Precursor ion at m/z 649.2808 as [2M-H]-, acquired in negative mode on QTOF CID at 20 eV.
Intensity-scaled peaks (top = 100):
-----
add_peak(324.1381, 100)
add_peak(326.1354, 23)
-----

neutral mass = 325.1445
formula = C17H24ClNO3
rdbe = 6
